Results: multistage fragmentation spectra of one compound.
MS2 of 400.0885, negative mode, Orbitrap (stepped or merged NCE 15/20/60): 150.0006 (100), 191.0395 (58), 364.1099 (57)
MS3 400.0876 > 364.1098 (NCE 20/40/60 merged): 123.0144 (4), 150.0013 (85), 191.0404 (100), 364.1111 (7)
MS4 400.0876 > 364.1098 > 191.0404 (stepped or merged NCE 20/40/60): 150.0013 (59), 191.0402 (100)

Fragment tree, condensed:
C20H19ClN3O2S- -(ClH)-> C20H18N3O2S- -(C10H9N2O)-> C10H9NOS-
Question: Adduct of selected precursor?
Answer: [M+Cl]-
Question: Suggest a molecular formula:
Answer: C20H19N3O2S
Question: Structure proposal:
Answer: Cc1ccccc1-c1nnc(CSc2ccc(NC(=O)C3CC3)cc2)o1
Question: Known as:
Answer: N-[4-({[5-(2-METHYLPHENYL)-1,3,4-OXADIAZOL-2-YL]METHYL}SULFANYL)PHENYL]CYCLOPROPANECARBOXAMIDE
